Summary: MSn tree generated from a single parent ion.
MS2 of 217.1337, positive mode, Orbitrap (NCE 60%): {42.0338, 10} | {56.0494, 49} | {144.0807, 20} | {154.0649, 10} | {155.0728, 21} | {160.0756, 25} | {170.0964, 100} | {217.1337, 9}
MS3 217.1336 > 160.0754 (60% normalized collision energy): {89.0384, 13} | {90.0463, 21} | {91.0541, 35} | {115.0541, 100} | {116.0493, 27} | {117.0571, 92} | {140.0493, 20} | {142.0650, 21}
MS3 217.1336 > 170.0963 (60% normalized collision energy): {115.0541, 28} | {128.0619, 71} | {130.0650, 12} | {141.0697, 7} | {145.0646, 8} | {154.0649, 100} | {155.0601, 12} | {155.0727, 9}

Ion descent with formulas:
C13H17N2O+ -(C3H7N)-> C10H10NO+
C13H17N2O+ -(CH5NO)-> C12H12N+
adduct: [M+H]+
formula: C13H16N2O
smiles: Cc1ccc2c(c1)C1(CCNCC1)C(=O)N2
